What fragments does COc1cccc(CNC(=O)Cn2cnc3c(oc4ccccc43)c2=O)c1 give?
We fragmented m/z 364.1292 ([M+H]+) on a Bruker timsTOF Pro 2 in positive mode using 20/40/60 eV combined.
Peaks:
[227.0457, 1000 [C12H7N2O3+] / 121.0656, 852 [C8H9O+] / 199.0509, 479 [C11H7N2O2+] / 364.1302, 417 [C20H18N3O4+] / 187.0508, 412 [C10H7N2O2+] / 169.0404, 327 [C10H5N2O+] / 91.0549, 206 [C7H7+] / 77.0388, 80 [C6H5+] / 170.0241, 66 [C10H4NO2+] / 109.0654, 65 [C7H9O+] / 137.0606, 51 / 144.0448, 51 [C9H6NO+]]
